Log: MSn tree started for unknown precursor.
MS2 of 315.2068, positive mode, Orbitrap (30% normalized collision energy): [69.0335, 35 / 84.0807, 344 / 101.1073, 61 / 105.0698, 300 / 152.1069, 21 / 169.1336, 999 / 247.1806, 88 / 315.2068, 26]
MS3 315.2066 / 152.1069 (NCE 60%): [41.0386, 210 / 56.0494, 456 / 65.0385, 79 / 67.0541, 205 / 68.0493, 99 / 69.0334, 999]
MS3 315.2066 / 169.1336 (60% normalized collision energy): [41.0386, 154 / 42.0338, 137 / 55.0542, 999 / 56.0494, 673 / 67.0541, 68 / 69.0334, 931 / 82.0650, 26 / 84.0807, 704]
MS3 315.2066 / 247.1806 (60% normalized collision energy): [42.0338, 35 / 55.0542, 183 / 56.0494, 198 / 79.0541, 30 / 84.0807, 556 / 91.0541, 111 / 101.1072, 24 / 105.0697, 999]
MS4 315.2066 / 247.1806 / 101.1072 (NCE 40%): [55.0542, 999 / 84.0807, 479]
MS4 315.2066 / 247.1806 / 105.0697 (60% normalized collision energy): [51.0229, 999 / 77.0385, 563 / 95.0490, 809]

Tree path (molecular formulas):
C19H27N2O2+, minus C10H13NO gives C9H14NO+
C19H27N2O2+, minus C10H10O gives C9H17N2O+
C19H27N2O2+, minus C4H4O gives C15H23N2O+, minus C10H10O gives C5H13N2+
C19H27N2O2+, minus C4H4O gives C15H23N2O+, minus C7H14N2O gives C8H9+
Question: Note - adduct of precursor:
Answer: [M+H]+
Question: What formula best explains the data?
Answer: C19H26N2O2
Question: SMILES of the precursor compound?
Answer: CC(CC(=O)N1CCC(NC(=O)C2CC2)CC1)c1ccccc1
